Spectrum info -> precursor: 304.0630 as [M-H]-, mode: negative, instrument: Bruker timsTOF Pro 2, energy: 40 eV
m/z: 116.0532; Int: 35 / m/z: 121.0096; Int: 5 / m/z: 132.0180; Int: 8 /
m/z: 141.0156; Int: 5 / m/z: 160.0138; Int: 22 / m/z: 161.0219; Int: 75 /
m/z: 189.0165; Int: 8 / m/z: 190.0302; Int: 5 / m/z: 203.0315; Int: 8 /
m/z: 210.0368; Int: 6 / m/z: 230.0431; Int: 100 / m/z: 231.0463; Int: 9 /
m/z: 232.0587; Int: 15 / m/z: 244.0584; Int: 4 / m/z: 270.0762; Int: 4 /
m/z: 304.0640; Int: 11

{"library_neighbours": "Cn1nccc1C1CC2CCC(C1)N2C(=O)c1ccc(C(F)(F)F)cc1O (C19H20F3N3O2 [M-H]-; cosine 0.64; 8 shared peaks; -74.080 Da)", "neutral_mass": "305.0697", "formula": "C13H14F3NO2S", "fragments": "230.0431 C10H7F3NO2-; 161.0219 C7H4F3O-; 116.0532 C5H10NS-", "smiles": "O=C(c1cccc(C(F)(F)F)c1O)N1CCCSCC1", "name": "2-(1,4-thiazepane-4-carbonyl)-6-(trifluoromethyl)phenol"}
